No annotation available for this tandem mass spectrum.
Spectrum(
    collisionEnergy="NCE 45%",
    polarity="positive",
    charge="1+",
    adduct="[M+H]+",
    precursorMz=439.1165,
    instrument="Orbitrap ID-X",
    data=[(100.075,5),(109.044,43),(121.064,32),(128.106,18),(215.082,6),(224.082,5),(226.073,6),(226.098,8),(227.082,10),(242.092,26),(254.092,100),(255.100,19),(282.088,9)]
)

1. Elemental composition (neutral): C22H19ClN4O4
2. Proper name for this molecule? N-(5-chloro-2-methoxyphenyl)-2-(2-(4-methoxyphenyl)-4-oxopyrazolo[1,5-a]pyrazin-5(4H)-yl)acetamide
3. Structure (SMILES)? COc1ccc(-c2cc3c(=O)n(CC(=O)Nc4cc(Cl)ccc4OC)ccn3n2)cc1
